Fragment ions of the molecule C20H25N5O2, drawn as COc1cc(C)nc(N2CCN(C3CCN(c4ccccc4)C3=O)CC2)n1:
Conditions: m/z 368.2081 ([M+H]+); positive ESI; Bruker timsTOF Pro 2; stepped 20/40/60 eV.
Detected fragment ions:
(83.061, 23),(106.066, 90),(109.077, 37),(123.056, 47),(151.075, 37)
(160.077, 21),(166.099, 695),(173.108, 23),(192.114, 160),(203.119, 26)
(235.156, 76),(368.209, 999)
Ion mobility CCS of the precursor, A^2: 183.9
